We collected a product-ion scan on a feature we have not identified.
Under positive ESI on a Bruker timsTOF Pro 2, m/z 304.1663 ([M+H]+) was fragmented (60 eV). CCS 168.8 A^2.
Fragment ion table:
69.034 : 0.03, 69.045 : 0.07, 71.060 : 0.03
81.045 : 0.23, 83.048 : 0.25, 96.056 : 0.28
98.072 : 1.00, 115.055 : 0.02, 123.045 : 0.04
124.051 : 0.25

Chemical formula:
C16H21N3O3
Propose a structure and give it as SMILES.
CCOc1ccccc1OCCCC(=O)Nc1ccnn1C
Identified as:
4-(2-ethoxyphenoxy)-N-(1-methyl-1H-pyrazol-5-yl)butanamide
